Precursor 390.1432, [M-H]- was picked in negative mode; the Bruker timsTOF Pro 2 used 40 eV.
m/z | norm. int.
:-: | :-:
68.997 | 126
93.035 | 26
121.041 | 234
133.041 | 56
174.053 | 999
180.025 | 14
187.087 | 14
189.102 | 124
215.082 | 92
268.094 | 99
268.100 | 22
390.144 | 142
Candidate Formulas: C20H20F3N3O2 (-0.7 ppm), C15H32ClFNO3PS (-2.1 ppm), C26H18FN3 (+5.1 ppm), C15H18F5N7 (-10.0 ppm); 109 CHNOPSFCl formulas within 10 ppm
Formula: C20H20F3N3O2
Fragments: 215.082 C12H11N2O2-, 189.102 C11H13N2O-, 174.053 C8H7F3N-, 121.041 C6H5N2O-, 68.997 CF3-
Smiles: O=C(Nc1ccc(CC(F)(F)F)cc1)C1CCN(C(=O)c2ccccn2)CC1
